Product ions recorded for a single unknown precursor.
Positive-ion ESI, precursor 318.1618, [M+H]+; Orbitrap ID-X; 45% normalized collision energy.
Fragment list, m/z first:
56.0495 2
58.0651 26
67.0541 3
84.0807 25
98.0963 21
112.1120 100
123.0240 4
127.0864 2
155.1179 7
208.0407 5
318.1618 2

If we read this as [M+H]+, the neutral should be 318.1618 - 1.0073 = 317.1545 Da.
Note: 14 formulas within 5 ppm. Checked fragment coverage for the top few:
C8H22F2N7O2P +1.4 ppm, 96%
C17H20FN3O2 +1.8 ppm, 98%
C14H21F2N3O3 -1.8 ppm, 98%
C12H21ClFN7 +4.5 ppm, 93%
Fragment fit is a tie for C17H20FN3O2 and C14H21F2N3O3. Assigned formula C17H20FN3O2 (+1.8 ppm, RDBE 9).
Peak-by-peak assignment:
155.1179 C8H15N2O+, loss of C9H6FNO
112.1120 C7H14N+, loss of C10H7FN2O2
98.0963 C6H12N+, loss of C11H9FN2O2
84.0807 C5H10N+, loss of C12H11FN2O2
67.0541 C5H7+, loss of C12H14FN3O2
58.0651 C3H8N+, loss of C14H13FN2O2
Each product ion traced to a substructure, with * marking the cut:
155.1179 *C(=O)NCC1CCCN1CC
112.1120 *CC1CCCN1CC
98.0963 *C1CCCN1CC
58.0651 *CN(*)CC
Note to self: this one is CCN1CCCC1CNC(=O)c1cc(-c2ccccc2F)on1, C17H20FN3O2.
